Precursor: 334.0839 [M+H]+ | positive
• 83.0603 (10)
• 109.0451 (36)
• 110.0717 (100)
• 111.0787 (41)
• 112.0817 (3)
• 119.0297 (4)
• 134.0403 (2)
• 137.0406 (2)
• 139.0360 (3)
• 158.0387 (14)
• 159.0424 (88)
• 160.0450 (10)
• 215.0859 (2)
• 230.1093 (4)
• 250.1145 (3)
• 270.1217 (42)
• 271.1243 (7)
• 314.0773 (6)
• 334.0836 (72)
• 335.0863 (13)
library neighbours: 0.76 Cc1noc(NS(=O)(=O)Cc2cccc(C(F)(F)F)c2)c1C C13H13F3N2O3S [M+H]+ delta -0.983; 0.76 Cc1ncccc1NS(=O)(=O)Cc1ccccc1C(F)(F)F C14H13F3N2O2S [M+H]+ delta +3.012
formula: C13H14F3N3O2S
precursor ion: C13H15F3N3O2S+
fragments: 314.0773 C13H14F2N3O2S+, 159.0424 C8H6F3+, 158.0387 C5H8N3OS+, 119.0297 C8H4F+, 110.0717 C5H8N3+, 109.0451 C7H6F+, 83.0603 C4H7N2+
smiles: Cc1cc(NS(=O)(=O)Cc2ccccc2C(F)(F)F)n(C)n1
instrument: Bruker timsTOF Pro 2
collision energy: stepped 20/40/60 eV
ccs: 165.5
